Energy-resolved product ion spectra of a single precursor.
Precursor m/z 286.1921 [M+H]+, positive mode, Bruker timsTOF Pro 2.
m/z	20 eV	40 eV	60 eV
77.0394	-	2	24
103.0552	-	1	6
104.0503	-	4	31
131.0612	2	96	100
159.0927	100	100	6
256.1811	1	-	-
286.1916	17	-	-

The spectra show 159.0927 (C10H11N2+) as the strongest signal at low energy, with 131.0612 (C8H7N2+) taking its place at high energy.
What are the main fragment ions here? 159.0927 C10H11N2+, 131.0612 C8H7N2+, 77.0394 C6H5+. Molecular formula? C17H23N3O. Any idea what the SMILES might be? CCn1nc(CN2CCC3(CCO3)CC2)c2ccccc21.
